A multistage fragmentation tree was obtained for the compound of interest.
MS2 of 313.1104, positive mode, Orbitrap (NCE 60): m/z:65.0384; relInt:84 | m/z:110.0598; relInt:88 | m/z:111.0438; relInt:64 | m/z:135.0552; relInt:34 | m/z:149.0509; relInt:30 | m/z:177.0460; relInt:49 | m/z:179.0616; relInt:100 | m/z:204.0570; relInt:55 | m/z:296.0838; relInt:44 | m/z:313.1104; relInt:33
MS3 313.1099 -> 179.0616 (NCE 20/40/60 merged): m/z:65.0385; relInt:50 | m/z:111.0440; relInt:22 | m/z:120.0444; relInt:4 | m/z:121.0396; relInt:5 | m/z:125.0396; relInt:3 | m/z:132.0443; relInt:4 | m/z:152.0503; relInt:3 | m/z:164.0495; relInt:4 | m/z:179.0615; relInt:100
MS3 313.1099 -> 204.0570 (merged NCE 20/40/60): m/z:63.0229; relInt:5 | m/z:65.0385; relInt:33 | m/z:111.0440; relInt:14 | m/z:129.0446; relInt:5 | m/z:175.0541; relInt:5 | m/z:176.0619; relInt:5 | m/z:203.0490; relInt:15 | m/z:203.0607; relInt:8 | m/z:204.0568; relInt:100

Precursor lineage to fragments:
C16H14FN4O2+ -(C6H7NO)-> C10H7FN3O+
So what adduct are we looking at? [M+H]+
Which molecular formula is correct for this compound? C16H13FN4O2
Top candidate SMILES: Oc1cccc(Nc2ncc(F)c(Nc3cccc(O)c3)n2)c1
